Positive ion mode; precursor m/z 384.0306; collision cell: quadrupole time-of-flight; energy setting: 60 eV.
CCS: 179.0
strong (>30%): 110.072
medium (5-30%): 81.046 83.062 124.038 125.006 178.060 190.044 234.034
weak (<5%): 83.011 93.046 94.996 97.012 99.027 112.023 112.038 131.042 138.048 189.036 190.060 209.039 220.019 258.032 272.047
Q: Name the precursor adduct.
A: [M+H]+
Q: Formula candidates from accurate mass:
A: C10H13ClF3NO9 (+0.6 ppm), C11H9ClF3N5O5 (-2.9 ppm), C12H12F3N3O4S2 (+3.1 ppm); 179 CHNOPSFCl formulas within 10 ppm
Q: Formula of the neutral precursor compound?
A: C12H12F3N3O4S2
Q: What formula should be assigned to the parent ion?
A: C12H13F3N3O4S2+
Q: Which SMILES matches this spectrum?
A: Cc1cc(S(=O)(=O)Nc2cc(C)n(CC(F)(F)F)n2)sc1C(=O)O
